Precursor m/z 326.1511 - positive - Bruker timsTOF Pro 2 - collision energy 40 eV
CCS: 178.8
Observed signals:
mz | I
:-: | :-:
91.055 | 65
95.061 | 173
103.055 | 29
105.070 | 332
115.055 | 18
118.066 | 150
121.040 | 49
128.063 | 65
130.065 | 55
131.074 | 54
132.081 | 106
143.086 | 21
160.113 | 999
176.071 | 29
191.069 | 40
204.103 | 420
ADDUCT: [M+H]+
NEUTRAL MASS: 325.1426
PRECURSOR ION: C18H20N3O3+
FRAGMENTS: 204.103 C12H14NO2+; 160.113 C11H14N+; 118.066 C8H8N+; 105.070 C8H9+; 95.061 C5H7N2+
DIAGNOSTIC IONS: 91.055 = benzyl/tropylium
FORMULA: C18H19N3O3
RDBE: 11
GROUPS: amide; carbamate; benzene ring; pyridine
SMILES: O=C(Nc1ccncc1)C(Cc1ccccc1)N1CCCOC1=O
NAME: 2-(2-oxo-1,3-oxazinan-3-yl)-3-phenyl-N-(pyridin-4-yl)propanamide
